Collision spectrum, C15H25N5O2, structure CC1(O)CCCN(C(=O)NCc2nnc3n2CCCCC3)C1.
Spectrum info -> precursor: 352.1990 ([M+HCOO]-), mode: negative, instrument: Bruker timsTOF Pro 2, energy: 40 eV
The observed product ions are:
{306.194, 100} <C15H24N5O2->,{288.183, 15} <C15H22N5O->,{191.094, 23} <C9H11N4O->,{165.115, 21} <C8H13N4->,{163.100, 10} <C8H11N4->,{136.088, 66} <C7H10N3->,{114.092, 84} <C6H12NO->,{98.061, 63} <C5H8NO->
CCS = 182.4
